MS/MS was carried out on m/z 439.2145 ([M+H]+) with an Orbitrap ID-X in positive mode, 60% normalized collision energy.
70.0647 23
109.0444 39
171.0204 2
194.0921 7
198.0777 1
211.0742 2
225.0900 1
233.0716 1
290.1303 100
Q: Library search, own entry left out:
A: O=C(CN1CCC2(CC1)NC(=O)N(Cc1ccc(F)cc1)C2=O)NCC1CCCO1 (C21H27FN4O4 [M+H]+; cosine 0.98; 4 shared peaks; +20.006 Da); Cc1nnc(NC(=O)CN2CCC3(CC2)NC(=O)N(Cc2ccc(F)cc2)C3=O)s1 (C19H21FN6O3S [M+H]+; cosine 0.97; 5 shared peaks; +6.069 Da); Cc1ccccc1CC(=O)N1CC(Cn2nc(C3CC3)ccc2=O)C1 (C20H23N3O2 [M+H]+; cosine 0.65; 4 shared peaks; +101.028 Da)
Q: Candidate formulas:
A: C15H29F2N8O3P (+0.9 ppm), C24H27FN4O3 (+1.2 ppm), C20H32F2O8 (+1.6 ppm), C18H28FN8O2P (+3.5 ppm), C16H26N10O5 (-3.5 ppm); 72 CHNOPSFCl formulas within 5 ppm
Q: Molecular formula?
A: C24H27FN4O3
Q: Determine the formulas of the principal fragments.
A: 290.1303 C15H17FN3O2+; 194.0921 C9H12N3O2+; 109.0444 C7H6F+; 70.0647 C4H8N+
Q: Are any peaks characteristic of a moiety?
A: 109.0444 = fluorobenzyl
Q: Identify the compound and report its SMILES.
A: C1CN(CC(=O)NCCc2ccccc2)CCC12NC(=O)N(Cc1ccc(F)cc1)C2=O
